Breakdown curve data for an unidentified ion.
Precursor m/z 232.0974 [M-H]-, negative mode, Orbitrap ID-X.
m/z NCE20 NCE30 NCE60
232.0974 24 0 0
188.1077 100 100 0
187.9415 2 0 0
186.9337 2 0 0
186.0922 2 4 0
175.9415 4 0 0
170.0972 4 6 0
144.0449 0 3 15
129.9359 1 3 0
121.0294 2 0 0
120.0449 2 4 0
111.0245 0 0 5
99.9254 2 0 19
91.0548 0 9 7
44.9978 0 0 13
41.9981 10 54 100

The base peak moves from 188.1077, C12H14NO-, at the lowest energy to 41.9981, CNO-, at the highest.
Q: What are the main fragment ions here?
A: 188.1077 C12H14NO-, 144.0449 C9H6NO-, 44.9978 CHO2-, 41.9981 CNO-
Q: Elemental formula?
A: C13H15NO3
Q: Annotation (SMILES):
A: CC(C)C(C(=O)O)N1Cc2ccccc2C1=O
Q: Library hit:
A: (2R)-3-methyl-2-(1-oxo-2,3-dihydro-1H-isoindol-2-yl)butanoic acid
